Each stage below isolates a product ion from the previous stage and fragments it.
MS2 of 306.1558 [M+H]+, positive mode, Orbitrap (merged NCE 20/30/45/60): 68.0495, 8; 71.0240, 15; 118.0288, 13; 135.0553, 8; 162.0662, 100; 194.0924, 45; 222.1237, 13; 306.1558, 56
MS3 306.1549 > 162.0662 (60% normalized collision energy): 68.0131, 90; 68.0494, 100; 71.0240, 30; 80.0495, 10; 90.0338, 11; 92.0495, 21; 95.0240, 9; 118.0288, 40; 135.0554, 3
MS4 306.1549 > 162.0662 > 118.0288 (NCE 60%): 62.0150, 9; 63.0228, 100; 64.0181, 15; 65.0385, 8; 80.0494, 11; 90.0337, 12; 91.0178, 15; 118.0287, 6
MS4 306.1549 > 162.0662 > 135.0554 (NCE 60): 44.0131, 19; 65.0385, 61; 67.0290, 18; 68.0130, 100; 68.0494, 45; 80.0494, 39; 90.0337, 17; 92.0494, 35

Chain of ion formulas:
C14H20N5O3+ -(C6H12N2O2)-> C8H8N3O+ -(CH4N2)-> C7H4NO+
C14H20N5O3+ -(C6H12N2O2)-> C8H8N3O+ -(CHN)-> C7H7N2O+
formula: C14H19N5O3
smiles: n1nc(C2CC(OC)CN2c2cc(OCC)ncn2)oc1C
